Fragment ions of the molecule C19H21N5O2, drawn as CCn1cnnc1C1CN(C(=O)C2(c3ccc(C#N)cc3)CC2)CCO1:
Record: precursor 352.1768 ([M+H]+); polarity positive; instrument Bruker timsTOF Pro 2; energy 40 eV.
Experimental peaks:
142.066 999 C10H8N+
115.055 224 C9H7+
140.050 80 C10H6N+
116.052 74 C8H6N+
255.114 39 C15H15N2O2+
183.125 21 C8H15N4O+
CCS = 183.7
